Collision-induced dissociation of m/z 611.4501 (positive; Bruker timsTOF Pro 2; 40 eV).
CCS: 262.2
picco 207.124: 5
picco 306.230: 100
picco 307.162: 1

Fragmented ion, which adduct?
[2M+H]+
Which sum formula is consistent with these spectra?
C16H27N5O
Annotation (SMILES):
CC(C)c1nnc2n1CC(NC(=O)NC1CCCCC1)CC2
